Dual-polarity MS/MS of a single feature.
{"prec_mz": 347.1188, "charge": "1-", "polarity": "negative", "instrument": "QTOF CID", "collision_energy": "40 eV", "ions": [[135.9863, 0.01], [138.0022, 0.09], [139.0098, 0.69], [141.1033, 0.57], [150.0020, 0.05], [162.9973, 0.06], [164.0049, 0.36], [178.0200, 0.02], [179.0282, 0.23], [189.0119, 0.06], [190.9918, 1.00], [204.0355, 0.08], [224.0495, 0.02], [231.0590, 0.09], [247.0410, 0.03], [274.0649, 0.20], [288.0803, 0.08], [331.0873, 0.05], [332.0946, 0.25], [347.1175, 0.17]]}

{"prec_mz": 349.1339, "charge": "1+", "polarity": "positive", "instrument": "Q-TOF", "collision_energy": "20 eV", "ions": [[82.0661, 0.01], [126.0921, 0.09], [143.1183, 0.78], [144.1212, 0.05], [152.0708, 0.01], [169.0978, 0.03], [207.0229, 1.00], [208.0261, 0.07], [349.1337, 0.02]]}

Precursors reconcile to 348.1261 from 347.1188 as [M-H]-, 348.1266 from 349.1339 as [M+H]+.
- Determine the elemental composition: C16H20N4O3S
- Peak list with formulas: from the [M+H]+ precursor, 207.0229 C9H7N2O2S+, 169.0978 C8H13N2O2+, 143.1183 C7H15N2O+, 126.0921 C7H12NO+
- Resolved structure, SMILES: c1cc(OC)c2nc(NC(=O)N3CCC(CC(N)=O)CC3)sc2c1
